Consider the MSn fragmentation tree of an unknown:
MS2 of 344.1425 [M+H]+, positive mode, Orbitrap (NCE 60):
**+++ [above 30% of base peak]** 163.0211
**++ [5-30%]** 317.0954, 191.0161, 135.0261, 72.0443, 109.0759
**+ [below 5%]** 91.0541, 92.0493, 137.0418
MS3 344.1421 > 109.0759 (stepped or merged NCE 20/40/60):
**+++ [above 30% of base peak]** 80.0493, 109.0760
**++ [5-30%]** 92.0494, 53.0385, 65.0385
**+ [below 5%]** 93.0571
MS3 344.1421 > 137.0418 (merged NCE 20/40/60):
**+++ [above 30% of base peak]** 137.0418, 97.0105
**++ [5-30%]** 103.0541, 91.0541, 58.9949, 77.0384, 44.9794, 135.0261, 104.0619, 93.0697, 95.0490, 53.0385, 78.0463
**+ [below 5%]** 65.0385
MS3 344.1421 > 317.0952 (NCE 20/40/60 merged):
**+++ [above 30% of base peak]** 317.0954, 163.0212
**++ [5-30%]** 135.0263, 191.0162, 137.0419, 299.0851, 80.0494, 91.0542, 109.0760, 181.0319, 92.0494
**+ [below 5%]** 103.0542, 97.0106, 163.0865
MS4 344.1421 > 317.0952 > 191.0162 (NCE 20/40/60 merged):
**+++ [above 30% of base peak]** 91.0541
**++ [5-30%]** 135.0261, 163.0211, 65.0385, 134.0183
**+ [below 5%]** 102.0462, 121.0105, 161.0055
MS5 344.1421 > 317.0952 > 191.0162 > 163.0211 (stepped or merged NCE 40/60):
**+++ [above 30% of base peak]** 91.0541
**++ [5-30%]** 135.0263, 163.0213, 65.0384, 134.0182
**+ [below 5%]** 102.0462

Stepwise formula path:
C18H22N3O2S+ -(C12H13NO2S)-> C6H9N2+
C18H22N3O2S+ -(C10H13N3O2)-> C8H9S+
1. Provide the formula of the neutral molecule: C18H21N3O2S
2. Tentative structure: CN(C)C(=O)c1cc2c(s1)CCC(C(=O)NCc1ccncc1)C2
3. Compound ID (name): N2,N2-DIMETHYL-N5-[(PYRIDIN-4-YL)METHYL]-4,5,6,7-TETRAHYDRO-1-BENZOTHIOPHENE-2,5-DICARBOXAMIDE
